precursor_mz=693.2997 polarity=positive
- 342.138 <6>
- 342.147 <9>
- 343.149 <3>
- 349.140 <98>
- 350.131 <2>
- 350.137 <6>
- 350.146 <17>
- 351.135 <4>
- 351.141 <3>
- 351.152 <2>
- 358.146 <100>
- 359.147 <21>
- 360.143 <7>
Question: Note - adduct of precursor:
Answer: [2M+Na]+
Question: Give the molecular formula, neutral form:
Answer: C18H25NO3S
Question: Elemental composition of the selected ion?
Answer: C36H50N2NaO6S2+
Question: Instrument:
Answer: Bruker timsTOF Pro 2
Question: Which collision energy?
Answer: 20 eV
Question: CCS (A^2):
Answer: 244.7
